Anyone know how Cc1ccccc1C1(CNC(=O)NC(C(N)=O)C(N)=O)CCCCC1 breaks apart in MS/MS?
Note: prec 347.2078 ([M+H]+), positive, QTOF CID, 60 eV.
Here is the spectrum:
119.0491 ... 9 C8H7O+; 118.0620 ... 3 C3H8N3O2+; 105.0707 ... 100 C8H9+; 103.0549 ... 8 C8H7+; 95.0864 ... 3 C7H11+; 93.0706 ... 2 C7H9+; 91.0547 ... 18 C7H7+; 79.0551 ... 12 C6H7+; 77.0395 ... 13 C6H5+; 73.0407 ... 95 C2H5N2O+
CCS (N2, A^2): 178.0
